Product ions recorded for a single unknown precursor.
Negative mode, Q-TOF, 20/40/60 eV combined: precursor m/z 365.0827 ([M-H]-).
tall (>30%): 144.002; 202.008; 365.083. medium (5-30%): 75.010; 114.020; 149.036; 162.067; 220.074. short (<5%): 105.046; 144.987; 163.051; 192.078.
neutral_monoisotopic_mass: 366.0895. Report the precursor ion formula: C16H15ClFN4O3-. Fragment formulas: 220.074 C10H10N3O3-, 202.008 C8H6ClFNO2-, 144.002 C6H4ClFN-. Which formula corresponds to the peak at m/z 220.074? C10H10N3O3-. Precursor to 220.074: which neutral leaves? C6H5ClFN. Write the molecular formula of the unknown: C16H16ClFN4O3. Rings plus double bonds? 10. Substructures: amide, lactam, benzene ring, morpholine, pyrazole, aryl fluoride, aryl chloride. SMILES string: CN1C(=O)COC(C(=O)Nc2cccc(F)c2Cl)C1c1cnn(C)c1.
